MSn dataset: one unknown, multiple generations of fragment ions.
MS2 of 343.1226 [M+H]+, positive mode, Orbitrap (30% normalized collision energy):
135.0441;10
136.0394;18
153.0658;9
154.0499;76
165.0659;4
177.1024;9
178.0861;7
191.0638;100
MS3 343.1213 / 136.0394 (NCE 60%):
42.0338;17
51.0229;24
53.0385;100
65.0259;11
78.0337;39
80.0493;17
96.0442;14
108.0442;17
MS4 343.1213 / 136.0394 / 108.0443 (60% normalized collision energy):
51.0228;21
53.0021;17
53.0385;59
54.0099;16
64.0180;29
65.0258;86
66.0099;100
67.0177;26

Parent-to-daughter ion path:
C17H19N4O2S+, minus C10H13N3S gives C7H6NO2+, minus CO gives C6H6NO+
Q: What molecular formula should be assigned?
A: C17H18N4O2S
Q: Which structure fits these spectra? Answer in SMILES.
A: Cn1cc(-c2ccc(CCNC(=O)c3cccn(C)c3=O)s2)cn1
